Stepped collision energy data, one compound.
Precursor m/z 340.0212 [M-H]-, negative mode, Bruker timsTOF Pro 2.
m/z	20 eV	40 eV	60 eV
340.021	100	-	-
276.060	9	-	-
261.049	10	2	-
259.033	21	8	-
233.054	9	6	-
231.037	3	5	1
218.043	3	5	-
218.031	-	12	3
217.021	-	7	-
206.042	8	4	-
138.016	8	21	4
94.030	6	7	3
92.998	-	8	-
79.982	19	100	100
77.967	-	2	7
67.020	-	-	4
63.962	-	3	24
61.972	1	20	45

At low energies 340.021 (C13H8F2N3O4S-) dominates the spectrum; 79.982 (H2NO2S-) does so at high energies.
{"fragments": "261.049 C13H7F2N2O2-, 259.033 C13H5F2N2O2-, 79.982 H2NO2S-, 63.962 O2S-, 61.972 NOS-", "formula": "C13H9F2N3O4S", "smiles": "n1c(-c2ccc(F)c(F)c2)noc1-c1cc(S(N)(=O)=O)c(C)o1", "name": "5-[3-(3,4-difluorophenyl)-1,2,4-oxadiazol-5-yl]-2-methylfuran-3-sulfonamide"}
